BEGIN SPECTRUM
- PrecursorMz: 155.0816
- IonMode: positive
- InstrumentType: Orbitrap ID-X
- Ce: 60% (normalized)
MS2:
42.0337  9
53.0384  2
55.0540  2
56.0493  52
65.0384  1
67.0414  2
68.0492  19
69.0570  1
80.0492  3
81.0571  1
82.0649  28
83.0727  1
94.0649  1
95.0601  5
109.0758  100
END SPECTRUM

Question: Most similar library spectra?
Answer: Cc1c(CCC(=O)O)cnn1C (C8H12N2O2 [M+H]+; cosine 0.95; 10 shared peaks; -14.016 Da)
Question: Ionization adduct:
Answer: [M+H]+
Question: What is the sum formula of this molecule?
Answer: C7H10N2O2
Question: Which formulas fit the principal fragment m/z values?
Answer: 109.0758 C6H9N2+; 95.0601 C5H7N2+; 80.0492 C5H6N+
Question: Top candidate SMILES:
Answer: Cc1c(CC(=O)O)cnn1C
